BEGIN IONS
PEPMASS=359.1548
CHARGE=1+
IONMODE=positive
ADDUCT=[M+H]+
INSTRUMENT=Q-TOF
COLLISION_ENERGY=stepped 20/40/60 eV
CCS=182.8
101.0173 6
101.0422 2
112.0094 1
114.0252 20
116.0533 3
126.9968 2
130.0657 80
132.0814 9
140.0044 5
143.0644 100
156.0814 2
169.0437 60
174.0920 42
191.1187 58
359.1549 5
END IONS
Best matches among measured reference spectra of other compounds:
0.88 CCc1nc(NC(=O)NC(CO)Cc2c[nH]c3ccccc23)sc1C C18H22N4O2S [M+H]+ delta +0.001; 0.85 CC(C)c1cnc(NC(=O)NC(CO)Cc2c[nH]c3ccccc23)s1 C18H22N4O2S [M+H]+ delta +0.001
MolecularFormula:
C18H22N4O2S
For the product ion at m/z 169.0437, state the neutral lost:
C11H14N2O
Diagnostic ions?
130.0657 = indolylmethyl (quinolinium)
In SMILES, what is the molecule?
CCCc1cnc(NC(=O)NC(CO)Cc2c[nH]c3ccccc23)s1
